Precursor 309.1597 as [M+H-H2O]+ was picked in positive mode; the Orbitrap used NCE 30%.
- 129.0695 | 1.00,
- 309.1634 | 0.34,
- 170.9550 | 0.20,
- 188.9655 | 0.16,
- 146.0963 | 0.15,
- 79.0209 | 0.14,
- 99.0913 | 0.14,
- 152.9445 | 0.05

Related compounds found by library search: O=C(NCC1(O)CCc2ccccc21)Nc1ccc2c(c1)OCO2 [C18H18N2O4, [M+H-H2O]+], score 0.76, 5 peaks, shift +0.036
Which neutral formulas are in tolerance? C19H22N2O3 (-0.2 ppm), C15H26F3O2P (+2.3 ppm), C12H28ClN4O2P (-2.6 ppm); 18 CHNOPSFCl formulas within 5 ppm
What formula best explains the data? C19H22N2O3
What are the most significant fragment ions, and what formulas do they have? 146.0963 C10H12N+; 129.0695 C10H9+
Q: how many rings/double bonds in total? 10
2D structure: CCOc1ccc(NC(=O)NCC2(O)Cc3ccccc3C2)cc1
